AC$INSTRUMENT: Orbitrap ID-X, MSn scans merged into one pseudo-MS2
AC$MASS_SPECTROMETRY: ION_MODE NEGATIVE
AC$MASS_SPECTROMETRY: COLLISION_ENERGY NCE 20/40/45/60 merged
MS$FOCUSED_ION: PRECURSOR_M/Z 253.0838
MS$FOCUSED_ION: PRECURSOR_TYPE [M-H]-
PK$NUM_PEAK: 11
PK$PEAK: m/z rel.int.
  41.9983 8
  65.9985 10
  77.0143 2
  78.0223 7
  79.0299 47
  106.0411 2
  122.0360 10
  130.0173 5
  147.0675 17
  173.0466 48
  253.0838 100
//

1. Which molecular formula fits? C12H10N6O
2. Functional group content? amide; pyridine; pyrimidine
3. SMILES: Cc1nc2ccc(NC(=O)c3cncnc3)cn2n1
